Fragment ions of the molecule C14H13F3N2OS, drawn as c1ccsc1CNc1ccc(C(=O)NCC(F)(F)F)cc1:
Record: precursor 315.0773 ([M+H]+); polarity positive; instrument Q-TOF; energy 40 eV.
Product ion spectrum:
Mz = 97.011; rel_int = 1000,
Mz = 106.010; rel_int = 37,
Mz = 106.065; rel_int = 96,
Mz = 216.048; rel_int = 48,
Mz = 231.075; rel_int = 68
